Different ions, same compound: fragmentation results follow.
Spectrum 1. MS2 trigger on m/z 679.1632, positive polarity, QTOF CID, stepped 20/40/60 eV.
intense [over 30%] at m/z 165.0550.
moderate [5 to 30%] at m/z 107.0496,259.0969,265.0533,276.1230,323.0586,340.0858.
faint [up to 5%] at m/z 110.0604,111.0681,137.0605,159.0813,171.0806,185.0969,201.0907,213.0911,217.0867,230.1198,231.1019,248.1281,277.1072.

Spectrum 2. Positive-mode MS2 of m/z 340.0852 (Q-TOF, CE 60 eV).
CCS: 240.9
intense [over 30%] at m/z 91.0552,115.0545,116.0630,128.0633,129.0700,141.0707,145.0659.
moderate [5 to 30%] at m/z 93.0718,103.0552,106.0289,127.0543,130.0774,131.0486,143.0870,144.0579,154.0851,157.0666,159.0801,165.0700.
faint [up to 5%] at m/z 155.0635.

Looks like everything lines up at 339.0780 from 679.1632 as [2M+H]+; 339.0779 from 340.0852 as [M+H]+ neutral.
1. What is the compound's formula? C15H17NO6S
2. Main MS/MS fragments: from the [2M+H]+ precursor, 340.0858 C15H18NO6S+; 323.0586 C15H15O6S+; 265.0533 C13H13O4S+; 165.0550 C9H9O3+; 107.0496 C7H7O+
3. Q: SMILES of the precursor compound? Cc1cc(S(=O)(=O)NCc2cccc(OCC(=O)O)c2)c(C)o1
